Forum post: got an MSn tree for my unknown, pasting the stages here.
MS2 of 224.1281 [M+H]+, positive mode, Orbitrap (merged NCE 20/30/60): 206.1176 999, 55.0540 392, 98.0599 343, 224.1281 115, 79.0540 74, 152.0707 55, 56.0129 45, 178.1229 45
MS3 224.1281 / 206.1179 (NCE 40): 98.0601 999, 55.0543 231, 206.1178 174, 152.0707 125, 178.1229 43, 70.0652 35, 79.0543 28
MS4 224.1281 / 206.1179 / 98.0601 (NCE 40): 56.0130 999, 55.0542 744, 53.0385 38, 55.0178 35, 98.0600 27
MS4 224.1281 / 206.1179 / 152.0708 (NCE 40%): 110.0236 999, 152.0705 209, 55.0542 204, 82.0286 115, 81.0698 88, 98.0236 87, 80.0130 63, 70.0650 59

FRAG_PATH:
C12H18NO3+, minus H2O gives C12H16NO2+, minus C7H8O gives C5H8NO+
C12H18NO3+, minus H2O gives C12H16NO2+, minus C4H6 gives C8H10NO2+
Question: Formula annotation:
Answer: C12H17NO3
Question: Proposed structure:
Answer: O=C(O)C1CC=CCC1C(=O)N1CCCC1
